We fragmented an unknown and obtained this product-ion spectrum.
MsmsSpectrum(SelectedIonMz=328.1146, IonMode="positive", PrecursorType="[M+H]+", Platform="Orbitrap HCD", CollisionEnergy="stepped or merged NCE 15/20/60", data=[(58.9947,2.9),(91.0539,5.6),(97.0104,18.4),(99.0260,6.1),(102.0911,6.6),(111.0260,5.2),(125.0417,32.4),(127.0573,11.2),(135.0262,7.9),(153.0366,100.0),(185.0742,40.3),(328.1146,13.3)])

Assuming [M+H]+, what neutral mass results? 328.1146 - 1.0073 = 327.1073 Da.
The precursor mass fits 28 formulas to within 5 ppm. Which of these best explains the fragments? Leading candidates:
C14H21N3O2S2 -0.6 ppm, 100%
C11H19F2N3O4S +2.7 ppm, 97%
C16H22ClNO2S +4.1 ppm, 83%
C9H16F3N7OS -4.9 ppm, 100%
Result: C14H21N3O2S2 (-0.6 ppm, RDBE 6). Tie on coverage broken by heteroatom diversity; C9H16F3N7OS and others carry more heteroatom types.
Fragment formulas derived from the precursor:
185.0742 C8H13N2OS+, loss of C6H9NOS
153.0366 C8H9OS+, loss of C6H13N3OS
135.0262 C8H7S+, loss of C6H15N3O2S
127.0573 C7H11S+, loss of C7H11N3O2S
125.0417 C7H9S+, loss of C7H13N3O2S
102.0911 C5H12NO+, loss of C9H10N2OS2
97.0104 C5H5S+, loss of C9H17N3O2S
Explained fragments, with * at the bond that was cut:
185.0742 *NNC(=O)c1csc(C)c1CC
153.0366 *C(=O)c1csc(C)c1CC
127.0573 *c1csc(C)c1CC
125.0417 *c1csc(C)c1CC
Hence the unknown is CCc1c(C(=O)NNC(=S)NCC2CCCO2)csc1C, corresponding to C14H21N3O2S2.
